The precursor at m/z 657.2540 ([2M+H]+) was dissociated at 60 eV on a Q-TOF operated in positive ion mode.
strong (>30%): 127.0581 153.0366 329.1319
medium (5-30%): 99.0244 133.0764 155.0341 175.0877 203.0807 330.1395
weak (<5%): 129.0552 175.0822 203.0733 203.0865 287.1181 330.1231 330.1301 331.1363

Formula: C18H20N2O2S
Rdbe: 10
Smiles: CCc1sc(C(=O)Nc2ccc3c(c2)CCN3C(C)=O)cc1C
